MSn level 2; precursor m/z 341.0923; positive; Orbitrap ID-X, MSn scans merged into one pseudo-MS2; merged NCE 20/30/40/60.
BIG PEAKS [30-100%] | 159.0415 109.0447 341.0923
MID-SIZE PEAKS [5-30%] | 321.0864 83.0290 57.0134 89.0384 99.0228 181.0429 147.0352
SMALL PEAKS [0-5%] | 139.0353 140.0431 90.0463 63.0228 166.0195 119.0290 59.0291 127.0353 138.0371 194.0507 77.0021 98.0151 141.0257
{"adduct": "[M+H]+", "formula": "C16H15F3N2OS", "rdbe": "9", "groups": "thioether, benzene ring, pyrimidine, trifluoromethyl", "name": "4-({[4-(trifluoromethyl)phenyl]methyl}sulfanyl)-1,2,5,6,7,8-hexahydroquinazolin-2-one", "smiles": "n1c(SCc2ccc(C(F)(F)F)cc2)c2c([nH]c1=O)CCCC2"}
